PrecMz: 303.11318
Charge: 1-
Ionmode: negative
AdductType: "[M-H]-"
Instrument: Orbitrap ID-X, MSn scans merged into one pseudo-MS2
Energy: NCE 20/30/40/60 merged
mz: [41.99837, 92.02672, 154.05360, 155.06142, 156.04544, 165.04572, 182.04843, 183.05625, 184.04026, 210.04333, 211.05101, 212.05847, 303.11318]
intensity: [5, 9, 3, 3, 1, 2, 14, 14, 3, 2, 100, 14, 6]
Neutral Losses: C7H8 (toluene) to 211.05101
Formula: C19H16N2O2
Smiles: O=C(Nc1cccnc1)c1ccc(OCc2ccccc2)cc1
